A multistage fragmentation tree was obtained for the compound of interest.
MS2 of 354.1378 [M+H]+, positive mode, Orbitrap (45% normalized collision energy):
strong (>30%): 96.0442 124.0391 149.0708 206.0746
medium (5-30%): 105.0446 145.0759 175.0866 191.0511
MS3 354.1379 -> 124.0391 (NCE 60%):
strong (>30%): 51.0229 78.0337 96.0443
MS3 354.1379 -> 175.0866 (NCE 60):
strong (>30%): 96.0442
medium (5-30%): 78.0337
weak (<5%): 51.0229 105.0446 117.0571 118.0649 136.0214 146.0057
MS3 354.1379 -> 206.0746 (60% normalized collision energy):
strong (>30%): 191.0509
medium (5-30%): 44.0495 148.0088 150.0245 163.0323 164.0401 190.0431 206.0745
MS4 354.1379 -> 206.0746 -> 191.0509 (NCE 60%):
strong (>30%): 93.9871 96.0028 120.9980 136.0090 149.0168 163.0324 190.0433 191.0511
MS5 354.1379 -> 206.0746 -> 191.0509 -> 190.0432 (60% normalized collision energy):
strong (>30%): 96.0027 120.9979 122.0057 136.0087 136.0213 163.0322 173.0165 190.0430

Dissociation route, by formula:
C18H20N5OS+ -(C8H9N3S)-> C10H11N2O+
C18H20N5OS+ -(C8H8N2O)-> C10H12N3S+ -(CH3)-> C9H9N3S+ -(H)-> C9H8N3S+
Question: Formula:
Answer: C18H19N5OS
Question: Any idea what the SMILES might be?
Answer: CCc1cc2c(N3CCN(C(=O)c4ccccn4)CC3)ncnc2s1
